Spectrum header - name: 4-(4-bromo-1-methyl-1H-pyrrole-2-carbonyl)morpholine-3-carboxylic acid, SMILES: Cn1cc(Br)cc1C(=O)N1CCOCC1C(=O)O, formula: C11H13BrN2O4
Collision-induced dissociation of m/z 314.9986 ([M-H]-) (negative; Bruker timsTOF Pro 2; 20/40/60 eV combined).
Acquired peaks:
strong (>30%): 78.9179 [Br-] 157.9609 [C5H5BrN-] 201.9510
medium (5-30%): 314.9985 [C11H12BrN2O4-]
